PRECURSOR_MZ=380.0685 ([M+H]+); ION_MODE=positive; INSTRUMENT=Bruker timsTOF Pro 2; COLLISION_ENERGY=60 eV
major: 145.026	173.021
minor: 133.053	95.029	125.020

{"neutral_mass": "379.0602", "formula": "C17H12F3N3O2S", "fragments": "173.021 C8H4F3O+, 145.026 C7H4F3+", "smiles": "COc1ccc(-c2nsc(NC(=O)c3ccccc3C(F)(F)F)n2)cc1"}
